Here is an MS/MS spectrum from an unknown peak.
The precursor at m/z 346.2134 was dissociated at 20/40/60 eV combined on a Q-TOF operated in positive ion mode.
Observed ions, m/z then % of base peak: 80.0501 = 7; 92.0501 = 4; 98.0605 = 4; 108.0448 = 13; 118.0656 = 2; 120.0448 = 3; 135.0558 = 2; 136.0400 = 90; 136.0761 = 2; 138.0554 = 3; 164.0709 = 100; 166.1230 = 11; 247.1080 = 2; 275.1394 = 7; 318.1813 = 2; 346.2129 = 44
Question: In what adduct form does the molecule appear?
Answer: [M+H]+
Question: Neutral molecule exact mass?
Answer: 345.2052
Question: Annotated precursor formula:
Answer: C19H28N3O3+
Question: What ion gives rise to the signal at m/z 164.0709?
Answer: C9H10NO2+
Question: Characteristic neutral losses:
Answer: C4H9N (pyrrolidine) to 275.1394
Question: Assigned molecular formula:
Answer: C19H27N3O3
Question: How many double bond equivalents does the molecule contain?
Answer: 8
Question: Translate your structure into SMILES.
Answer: CCOc1nc(C)ccc1C(=O)NC1CCC(C(=O)N2CCCC2)C1
